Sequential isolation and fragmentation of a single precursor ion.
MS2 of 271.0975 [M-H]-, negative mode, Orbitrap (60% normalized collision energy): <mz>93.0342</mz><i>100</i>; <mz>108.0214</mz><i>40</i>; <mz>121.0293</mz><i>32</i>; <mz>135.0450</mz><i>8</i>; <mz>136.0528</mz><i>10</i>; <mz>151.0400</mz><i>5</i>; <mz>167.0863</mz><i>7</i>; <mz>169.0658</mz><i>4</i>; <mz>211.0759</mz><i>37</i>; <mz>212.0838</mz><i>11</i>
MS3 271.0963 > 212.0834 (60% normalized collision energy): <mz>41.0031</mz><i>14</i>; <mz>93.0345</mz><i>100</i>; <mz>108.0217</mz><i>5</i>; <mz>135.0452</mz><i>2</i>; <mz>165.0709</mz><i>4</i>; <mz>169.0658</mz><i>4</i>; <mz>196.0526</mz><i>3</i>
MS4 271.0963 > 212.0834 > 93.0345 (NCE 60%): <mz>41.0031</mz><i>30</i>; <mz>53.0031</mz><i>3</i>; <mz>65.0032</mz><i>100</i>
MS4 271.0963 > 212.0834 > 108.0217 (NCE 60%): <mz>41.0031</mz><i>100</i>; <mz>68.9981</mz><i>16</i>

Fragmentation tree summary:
C16H15O4- -(C2H3O2)-> C14H12O2- -(C8H7O)-> C6H5O-
C16H15O4- -(C2H3O2)-> C14H12O2- -(C8H8)-> C6H4O2-
FORMULA: C16H16O4
CLASS: Stilbenes
SMILES: c1(CCc2cc(OC)cc(O)c2C(=O)O)ccccc1
